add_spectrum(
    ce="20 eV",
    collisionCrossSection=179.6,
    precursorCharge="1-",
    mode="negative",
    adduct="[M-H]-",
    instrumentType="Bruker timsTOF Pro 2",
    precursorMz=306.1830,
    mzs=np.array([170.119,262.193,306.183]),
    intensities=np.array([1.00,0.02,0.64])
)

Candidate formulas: C13H26FN3O4 (-1.5 ppm), C16H25N3O3 (+2.2 ppm), C15H30ClNO3 (-3.7 ppm), C10H26N7O2P (+5.6 ppm), C16H25F4N (-6.6 ppm); 14 CHNOPSFCl formulas within 10 ppm. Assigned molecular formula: C16H25N3O3. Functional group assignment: carboxylic acid, amide, pyrazole. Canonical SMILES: Cc1n[nH]c(C)c1CC(=O)NC(CC1CCCCC1)C(=O)O.
